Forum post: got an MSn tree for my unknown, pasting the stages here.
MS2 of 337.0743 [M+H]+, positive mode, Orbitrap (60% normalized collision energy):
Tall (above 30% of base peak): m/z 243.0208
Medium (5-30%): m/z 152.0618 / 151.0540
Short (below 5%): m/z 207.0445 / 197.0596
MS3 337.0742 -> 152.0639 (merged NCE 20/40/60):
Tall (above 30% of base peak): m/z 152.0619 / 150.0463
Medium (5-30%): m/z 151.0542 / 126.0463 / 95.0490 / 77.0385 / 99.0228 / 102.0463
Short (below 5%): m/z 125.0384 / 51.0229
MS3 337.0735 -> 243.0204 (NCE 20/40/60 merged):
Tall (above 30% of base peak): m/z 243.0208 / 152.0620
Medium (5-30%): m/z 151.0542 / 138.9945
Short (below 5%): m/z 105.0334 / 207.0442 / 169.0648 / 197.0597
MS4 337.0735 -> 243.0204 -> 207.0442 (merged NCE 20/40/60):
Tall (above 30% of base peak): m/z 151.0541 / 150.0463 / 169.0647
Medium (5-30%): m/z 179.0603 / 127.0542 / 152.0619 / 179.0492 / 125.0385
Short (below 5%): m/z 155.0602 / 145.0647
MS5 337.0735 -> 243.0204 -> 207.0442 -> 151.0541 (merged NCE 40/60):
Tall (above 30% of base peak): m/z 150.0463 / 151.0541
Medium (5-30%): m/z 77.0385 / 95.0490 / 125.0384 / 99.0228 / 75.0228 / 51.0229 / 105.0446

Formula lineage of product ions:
C19H14ClN2O2+ -(C5H6N2)-> C14H8ClO2+ -(ClH)-> C14H7O2+ -(C2O2)-> C12H7+
Formula	C19H13ClN2O2
Smiles	O=C(Nc1ccncc1)c1ccccc1C(=O)c1ccc(Cl)cc1
